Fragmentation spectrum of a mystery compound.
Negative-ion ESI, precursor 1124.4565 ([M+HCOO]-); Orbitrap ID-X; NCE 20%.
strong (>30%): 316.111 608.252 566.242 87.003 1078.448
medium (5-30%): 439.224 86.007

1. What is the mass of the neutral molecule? 1079.4593
2. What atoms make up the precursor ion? C58H71ClN7O12S-
3. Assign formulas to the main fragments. 1078.448 C57H69ClN7O10S-
4. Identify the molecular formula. C57H70ClN7O10S
5. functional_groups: amide; alcohol; aniline nitrogen; benzene ring; pyrrolidine; thiazole; aryl chloride
6. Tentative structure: CC(=O)N1c2ccc(-c3ccc(C(=O)NCCOCCOCCOCCOCC(=O)NC(C(=O)N4CC(O)CC4C(=O)NCc4ccc(-c5scnc5C)cc4)C(C)(C)C)cc3)cc2C(Nc2ccc(Cl)cc2)CC1C
7. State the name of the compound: MZP-55
